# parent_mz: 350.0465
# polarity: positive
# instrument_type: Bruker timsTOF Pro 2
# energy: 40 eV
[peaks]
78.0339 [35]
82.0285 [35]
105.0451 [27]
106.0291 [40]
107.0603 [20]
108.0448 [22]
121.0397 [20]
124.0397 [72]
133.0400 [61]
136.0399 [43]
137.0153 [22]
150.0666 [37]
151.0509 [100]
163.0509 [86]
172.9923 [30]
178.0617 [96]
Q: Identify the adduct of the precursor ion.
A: [M+H]+
Q: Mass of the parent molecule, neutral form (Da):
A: 349.0385
Q: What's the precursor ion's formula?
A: C16H14Cl2N3O2+
Q: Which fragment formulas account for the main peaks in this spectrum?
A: 178.0617 C8H8N3O2+, 172.9923 C8H7Cl2+, 163.0509 C8H7N2O2+, 150.0666 C7H8N3O+, 133.0400 C7H5N2O+
Q: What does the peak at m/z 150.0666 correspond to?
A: C7H8N3O+
Q: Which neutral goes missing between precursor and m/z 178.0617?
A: C8H6Cl2
Q: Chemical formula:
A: C16H13Cl2N3O2
Q: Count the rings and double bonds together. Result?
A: 11
Q: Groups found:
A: amide, benzene ring, pyridine, aryl chloride
Q: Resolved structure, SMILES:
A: Cc1noc2ncc(C(=O)NC(C)c3ccc(Cl)c(Cl)c3)cc12
